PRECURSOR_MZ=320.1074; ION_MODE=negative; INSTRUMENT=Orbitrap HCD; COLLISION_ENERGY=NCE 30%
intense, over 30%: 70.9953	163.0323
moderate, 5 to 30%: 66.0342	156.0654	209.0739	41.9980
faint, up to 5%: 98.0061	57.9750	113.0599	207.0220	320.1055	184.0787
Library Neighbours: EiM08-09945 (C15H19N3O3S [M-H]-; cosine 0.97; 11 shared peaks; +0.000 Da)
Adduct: [M-H]-
Formula: C15H19N3O3S
Groups: carboxylic acid; amide; thiazole
Smiles: CCC(C)C(NC(=O)c1sc(-n2cccc2)nc1C)C(=O)O
Name: EiM08-09946
